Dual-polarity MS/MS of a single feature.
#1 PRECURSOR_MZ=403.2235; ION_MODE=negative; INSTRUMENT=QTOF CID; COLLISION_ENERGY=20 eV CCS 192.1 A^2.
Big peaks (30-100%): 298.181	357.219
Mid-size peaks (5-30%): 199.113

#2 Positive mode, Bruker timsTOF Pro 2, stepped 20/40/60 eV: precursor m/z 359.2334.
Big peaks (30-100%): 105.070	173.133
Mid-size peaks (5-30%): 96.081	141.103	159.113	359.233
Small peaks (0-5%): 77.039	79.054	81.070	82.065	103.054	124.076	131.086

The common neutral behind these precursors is 358.2253 from 403.2235 as [M+HCOO]-, 358.2261 from 359.2334 as [M+H]+.
- Molecular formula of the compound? C21H30N2O3
- What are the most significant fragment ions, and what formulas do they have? from the [M+HCOO]- precursor, 357.219 C21H29N2O3-; 298.181 C19H24NO2-; 199.113 C14H15O-
- Annotation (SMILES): Cc1ccccc1C1(C(=O)N2CCCC(O)(CC(N)=O)C2)CCCCC1
